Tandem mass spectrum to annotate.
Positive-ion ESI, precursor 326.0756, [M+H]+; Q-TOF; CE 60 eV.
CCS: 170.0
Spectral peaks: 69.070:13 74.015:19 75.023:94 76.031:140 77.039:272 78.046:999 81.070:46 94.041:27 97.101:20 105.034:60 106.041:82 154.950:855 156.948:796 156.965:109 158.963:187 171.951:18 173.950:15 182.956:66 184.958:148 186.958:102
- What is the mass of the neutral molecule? 325.0677
- Deduce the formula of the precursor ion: C15H21BrNO2+
- Fragment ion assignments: 154.950 C6H4Br+; 78.046 C6H6+; 77.039 C6H5+
- Ion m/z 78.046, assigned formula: C6H6+
- What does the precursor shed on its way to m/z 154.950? C9H17NO2
- Are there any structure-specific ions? 77.039 = phenyl
- Which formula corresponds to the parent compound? C15H20BrNO2
- Calculate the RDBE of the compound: 6
- List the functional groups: amide, benzene ring, aryl bromide
- Structural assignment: c1(OCC(=O)NC2CCC(C)CC2)ccccc1Br
- Can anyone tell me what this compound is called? 2-(2-bromophenoxy)-N-(4-methylcyclohexyl)acetamide
